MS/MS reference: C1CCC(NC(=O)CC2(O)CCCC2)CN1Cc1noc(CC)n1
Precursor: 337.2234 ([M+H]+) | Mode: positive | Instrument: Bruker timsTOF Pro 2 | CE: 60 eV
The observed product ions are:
STRONG [over 30%]: 96.081. MEDIUM [5 to 30%]: 68.050 / 79.054 / 81.057 / 81.070 / 84.081 / 94.065 / 139.087. WEAK [up to 5%]: 67.055 / 70.065 / 80.050 / 82.065 / 85.065 / 109.065 / 138.103 / 192.139.
